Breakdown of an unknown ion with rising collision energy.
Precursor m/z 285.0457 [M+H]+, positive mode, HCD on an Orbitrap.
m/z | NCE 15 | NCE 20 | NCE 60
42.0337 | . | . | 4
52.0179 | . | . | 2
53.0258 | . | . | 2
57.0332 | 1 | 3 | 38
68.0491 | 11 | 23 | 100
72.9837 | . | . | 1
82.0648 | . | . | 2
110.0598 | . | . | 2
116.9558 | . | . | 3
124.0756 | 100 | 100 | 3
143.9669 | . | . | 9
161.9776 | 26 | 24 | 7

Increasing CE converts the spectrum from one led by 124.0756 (C7H10NO+) to one led by 68.0491 (C4H6N+).
Fragments	161.9776 C5H5ClNOS+; 124.0756 C7H10NO+; 68.0491 C4H6N+
Formula	C12H13ClN2O2S
Smiles	CCc1onc(C)c1C[S+]([O-])c1ncccc1Cl
